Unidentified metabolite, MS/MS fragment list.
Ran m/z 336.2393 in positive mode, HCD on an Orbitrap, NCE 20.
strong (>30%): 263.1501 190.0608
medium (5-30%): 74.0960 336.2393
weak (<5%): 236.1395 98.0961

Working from [M+H]+: M = 336.2393 - 1.0073 = 335.2320 Da.
formula_candidates=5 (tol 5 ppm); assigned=C17H29N5O2; error=-0.3 ppm; rdbe=6
What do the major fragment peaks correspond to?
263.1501 C13H19N4O2+, loss of diethylamine (C4H11N)
190.0608 C9H8N3O2+, loss of C8H22N2
74.0960 C4H12N+, loss of C13H18N4O2
Spectrum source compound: CCN(CC)C(=O)Nc1cc(NC(=O)N(CC)CC)c(C)nc1C, C17H29N5O2.
